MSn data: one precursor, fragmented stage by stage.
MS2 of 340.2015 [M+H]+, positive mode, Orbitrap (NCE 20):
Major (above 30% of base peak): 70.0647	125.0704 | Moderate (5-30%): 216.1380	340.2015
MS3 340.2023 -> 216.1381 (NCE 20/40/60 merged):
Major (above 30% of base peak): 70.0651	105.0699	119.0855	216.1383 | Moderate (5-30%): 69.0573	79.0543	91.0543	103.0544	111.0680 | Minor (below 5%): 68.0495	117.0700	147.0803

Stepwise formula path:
C20H26N3O2+ -(C6H8N2O)-> C14H18NO+
What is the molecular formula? C20H25N3O2
Predicted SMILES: Cc1cccc(CCC(=O)N2CCC(Oc3cc(C)nc(C)n3)C2)c1
